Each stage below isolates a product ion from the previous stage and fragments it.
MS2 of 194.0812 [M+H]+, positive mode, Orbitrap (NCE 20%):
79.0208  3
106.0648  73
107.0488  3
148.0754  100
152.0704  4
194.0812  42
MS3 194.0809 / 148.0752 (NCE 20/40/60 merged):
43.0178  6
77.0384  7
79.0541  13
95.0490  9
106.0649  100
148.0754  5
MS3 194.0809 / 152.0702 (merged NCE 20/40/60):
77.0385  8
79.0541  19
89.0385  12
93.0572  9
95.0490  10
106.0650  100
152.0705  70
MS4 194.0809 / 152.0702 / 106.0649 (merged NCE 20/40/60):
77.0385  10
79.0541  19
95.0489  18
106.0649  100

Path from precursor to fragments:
C10H12NO3+, minus CH2O2 gives C9H10NO+
C10H12NO3+, minus C2H2O gives C8H10NO2+, minus CH2O2 gives C7H8N+
Question: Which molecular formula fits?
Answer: C10H11NO3
Question: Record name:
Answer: actarit
Question: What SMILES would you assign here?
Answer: CC(=O)Nc1ccc(CC(=O)O)cc1
